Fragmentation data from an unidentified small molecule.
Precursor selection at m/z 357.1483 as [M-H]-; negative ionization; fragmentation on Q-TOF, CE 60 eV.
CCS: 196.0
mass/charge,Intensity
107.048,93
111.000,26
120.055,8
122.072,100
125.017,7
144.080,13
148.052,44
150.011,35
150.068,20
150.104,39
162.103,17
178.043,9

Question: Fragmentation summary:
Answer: 150.104 C8H12N3-; 148.052 C7H6N3O-; 122.072 C6H8N3-
Question: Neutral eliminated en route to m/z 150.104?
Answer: C11H10ClNO
Question: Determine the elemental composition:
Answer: C19H23ClN4O
Question: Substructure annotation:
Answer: urea; benzene ring; pyrazole; aryl chloride
Question: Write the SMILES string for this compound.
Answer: Cn1nc(C2CCC2)cc1NC(=O)N(Cc1ccc(Cl)cc1)C1CC1
